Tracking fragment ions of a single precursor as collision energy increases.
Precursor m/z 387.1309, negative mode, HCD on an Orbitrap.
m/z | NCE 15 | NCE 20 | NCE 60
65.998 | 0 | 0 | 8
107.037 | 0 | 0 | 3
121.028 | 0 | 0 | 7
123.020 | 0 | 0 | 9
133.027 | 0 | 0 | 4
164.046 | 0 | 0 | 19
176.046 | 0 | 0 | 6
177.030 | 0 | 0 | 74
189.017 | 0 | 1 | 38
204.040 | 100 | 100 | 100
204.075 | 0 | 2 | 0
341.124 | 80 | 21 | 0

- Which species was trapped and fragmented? [M+HCOO]-
- Peak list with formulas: 341.124 C17H17N4O4-, 189.017 C8H3N3O3-, 177.030 C8H5N2O3-, 164.046 C7H6N3O2-
- Predicted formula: C17H18N4O4
- Proposed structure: CCOc1ccc(NC(=O)Cn2c(C)nc3onc(C)c3c2=O)cc1
- Library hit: 2-{3,6-DIMETHYL-4-OXO-4H,5H-[1,2]OXAZOLO[5,4-D]PYRIMIDIN-5-YL}-N-(4-ETHOXYPHENYL)ACETAMIDE
